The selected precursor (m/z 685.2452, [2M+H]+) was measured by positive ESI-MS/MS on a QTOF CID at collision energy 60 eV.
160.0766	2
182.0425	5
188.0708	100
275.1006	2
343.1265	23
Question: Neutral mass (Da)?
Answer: 342.1191
Question: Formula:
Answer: C16H17F3N2O3
Question: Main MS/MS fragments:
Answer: 343.1265 C16H18F3N2O3+, 188.0708 C11H10NO2+, 182.0425 C6H7F3NO2+
Question: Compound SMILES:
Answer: O=C(Nc1cccc(C(=O)N2CCC(O)(C(F)(F)F)C2)c1)C1CC1
